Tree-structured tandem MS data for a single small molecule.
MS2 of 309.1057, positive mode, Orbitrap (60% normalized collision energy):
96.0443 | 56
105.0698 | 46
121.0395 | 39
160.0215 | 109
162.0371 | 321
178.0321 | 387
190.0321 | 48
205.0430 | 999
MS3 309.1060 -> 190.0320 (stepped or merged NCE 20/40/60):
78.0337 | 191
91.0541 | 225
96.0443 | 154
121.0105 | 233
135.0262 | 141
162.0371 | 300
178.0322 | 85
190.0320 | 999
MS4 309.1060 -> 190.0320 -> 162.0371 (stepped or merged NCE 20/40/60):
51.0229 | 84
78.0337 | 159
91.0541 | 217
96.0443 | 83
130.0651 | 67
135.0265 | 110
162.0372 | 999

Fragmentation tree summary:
C18H17N2OS+ -(C8H9N)-> C10H8NOS+ -(CO)-> C9H8NS+
- So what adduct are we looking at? [M+H]+
- What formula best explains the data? C18H16N2OS
- Putative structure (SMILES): CC(NC(=O)c1ccc(-c2cccs2)nc1)c1ccccc1
- Proposed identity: N-(1-PHENYLETHYL)-6-(THIOPHEN-2-YL)PYRIDINE-3-CARBOXAMIDE
